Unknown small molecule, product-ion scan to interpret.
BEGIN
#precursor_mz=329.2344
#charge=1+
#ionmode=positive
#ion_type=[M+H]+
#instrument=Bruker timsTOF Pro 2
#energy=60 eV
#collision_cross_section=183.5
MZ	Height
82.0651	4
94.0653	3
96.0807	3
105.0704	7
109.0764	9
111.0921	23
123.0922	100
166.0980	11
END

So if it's [M+H]+, the molecule itself is 329.2344 - 1.0073 = 328.2271 Da.
13 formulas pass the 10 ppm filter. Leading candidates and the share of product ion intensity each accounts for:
C16H29FN4O2 -1.0 ppm, 98%
C19H28N4O +2.5 ppm, 98%
C17H33N2O2P -2.6 ppm, 92%
C12H25FN10 +7.2 ppm, 92%
C16H32N4OS -7.8 ppm, 98%
Equal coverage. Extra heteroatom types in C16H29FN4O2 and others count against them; C19H28N4O stands (+2.5 ppm, RDBE 8).
Consistent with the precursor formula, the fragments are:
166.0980 C8H12N3O+, loss of C11H17N
123.0922 C7H11N2+, loss of C12H18N2O
111.0921 C6H11N2+, loss of C13H18N2O
109.0764 C6H9N2+, loss of C13H20N2O
105.0704 C8H9+, loss of C11H20N4O
94.0653 C6H8N+, loss of C13H21N3O
Possible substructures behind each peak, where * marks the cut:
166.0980 *C(=O)NCc1c(C)nn(C)c1C
123.0922 *Cc1c(C)nn(C)c1C
111.0921 *c1c(C)nn(C)c1C
109.0764 *c1c(C)nn(C)c1C
What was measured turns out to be Cc1nn(C)c(C)c1CNC(=O)NCc1ccccc1CC(C)C, i.e. C19H28N4O.
